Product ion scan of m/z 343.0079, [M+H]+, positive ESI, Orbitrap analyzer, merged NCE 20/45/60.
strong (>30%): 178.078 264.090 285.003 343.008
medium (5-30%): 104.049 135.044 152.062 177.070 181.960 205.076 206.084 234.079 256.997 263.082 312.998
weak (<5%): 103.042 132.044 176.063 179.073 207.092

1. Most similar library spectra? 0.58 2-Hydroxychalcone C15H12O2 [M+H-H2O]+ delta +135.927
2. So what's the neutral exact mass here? 342.0004
3. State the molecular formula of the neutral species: C16H11BrN2O2
4. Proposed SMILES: Brc1cccc(-c2cc(-c3ccc4c(c3)OCO4)[nH]n2)c1
